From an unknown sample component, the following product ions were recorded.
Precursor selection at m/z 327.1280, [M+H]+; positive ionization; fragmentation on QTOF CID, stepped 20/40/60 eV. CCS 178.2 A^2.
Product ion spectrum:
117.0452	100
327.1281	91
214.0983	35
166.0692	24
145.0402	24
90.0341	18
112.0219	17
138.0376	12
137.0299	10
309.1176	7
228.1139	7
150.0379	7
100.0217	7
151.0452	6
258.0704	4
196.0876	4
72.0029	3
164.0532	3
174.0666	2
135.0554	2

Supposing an [M+H]+ ion, M works out to 327.1280 - 1.0073 = 326.1207 Da.
Candidates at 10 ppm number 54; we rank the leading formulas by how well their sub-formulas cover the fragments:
C17H18N4OS +1.8 ppm, 100%
C15H23N2O2PS -3.3 ppm, 99%
C14H19FN4O2S -1.7 ppm, 97%
C16H23ClN2OS -3.8 ppm, 84%
Parsimony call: C17H18N4OS (+1.8 ppm, RDBE 11) beats C15H23N2O2PS, which covers the fragments equally but needs more heteroatom kinds.
Key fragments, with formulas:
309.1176 C17H17N4S+, loss of water (H2O)
214.0983 C12H12N3O+, loss of C5H7NS
166.0692 C9H12NS+, loss of C8H7N3O
145.0402 C8H5N2O+, loss of C9H14N2S
138.0376 C7H8NS+, loss of C10H11N3O
137.0299 C7H7NS+, loss of C10H12N3O
117.0452 C7H5N2+, loss of C10H14N2OS
112.0219 C5H6NS+, loss of C12H13N3O
90.0341 C6H4N+, loss of C11H15N3OS
Substructure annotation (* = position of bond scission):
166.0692 *CCCCC(*)c1nc(C)cs1
145.0402 *C(=O)c1ccc(C#N)c(C)n1
138.0376 *CCC(*)c1nc(C)cs1
137.0299 *CCC(*)c1nc(C)cs1
Our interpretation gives 2-methyl-6-[2-(4-methyl-1,3-thiazol-2-yl)piperidine-1-carbonyl]pyridine-3-carbonitrile (C17H18N4OS): Cc1csc(C2CCCCN2C(=O)c2ccc(C#N)c(C)n2)n1
